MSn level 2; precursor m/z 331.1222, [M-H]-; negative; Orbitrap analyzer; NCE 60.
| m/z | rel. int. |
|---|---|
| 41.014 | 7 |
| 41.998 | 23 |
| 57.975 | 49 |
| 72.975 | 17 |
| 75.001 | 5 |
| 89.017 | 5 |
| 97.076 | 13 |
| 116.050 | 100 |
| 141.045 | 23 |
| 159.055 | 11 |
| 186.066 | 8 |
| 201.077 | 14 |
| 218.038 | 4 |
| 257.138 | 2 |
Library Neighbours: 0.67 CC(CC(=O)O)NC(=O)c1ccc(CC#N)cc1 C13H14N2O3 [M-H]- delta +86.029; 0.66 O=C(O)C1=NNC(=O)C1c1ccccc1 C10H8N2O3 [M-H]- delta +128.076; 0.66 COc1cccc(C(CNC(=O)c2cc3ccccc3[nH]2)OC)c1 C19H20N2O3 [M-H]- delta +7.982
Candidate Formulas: C9H25N4O5PS (+3.5 ppm), C16H20N4O2S (-3.7 ppm), C14H19F3N4S (+3.7 ppm); 31 CHNOPSFCl formulas within 5 ppm
Formula: C16H20N4O2S
Fragments: 72.975 C2HOS-; 57.975 CNS-; 41.998 CNO-
Smiles: CC(C)(C)NC(=O)CSc1nc(=O)c(-c2ccccc2)c(N)[nH]1
